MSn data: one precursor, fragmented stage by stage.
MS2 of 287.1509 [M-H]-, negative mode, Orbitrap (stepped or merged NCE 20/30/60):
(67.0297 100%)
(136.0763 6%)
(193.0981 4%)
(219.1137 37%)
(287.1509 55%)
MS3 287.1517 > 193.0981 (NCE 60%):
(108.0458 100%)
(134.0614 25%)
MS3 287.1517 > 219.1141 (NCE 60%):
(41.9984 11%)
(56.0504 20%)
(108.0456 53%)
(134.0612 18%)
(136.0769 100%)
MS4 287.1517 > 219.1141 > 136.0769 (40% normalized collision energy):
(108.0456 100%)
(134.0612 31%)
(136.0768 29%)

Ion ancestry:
C15H19N4O2- -(C5H6N2)-> C10H13N2O2-
C15H19N4O2- -(C3H4N2)-> C12H15N2O2- -(C4H5NO)-> C8H10NO-
Q: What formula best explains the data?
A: C15H20N4O2
Q: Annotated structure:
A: CCc1[nH]c(=O)c(C(=O)N(C)CCn2cccn2)cc1C
